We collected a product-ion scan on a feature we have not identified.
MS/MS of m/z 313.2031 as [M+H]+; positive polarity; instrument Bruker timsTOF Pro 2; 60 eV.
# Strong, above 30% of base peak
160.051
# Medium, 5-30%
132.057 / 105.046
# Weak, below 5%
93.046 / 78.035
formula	C18H24N4O
smiles	Cc1ccn2ncc(C(=O)N3CC4(C)CC3CC(C)(C)C4)c2n1
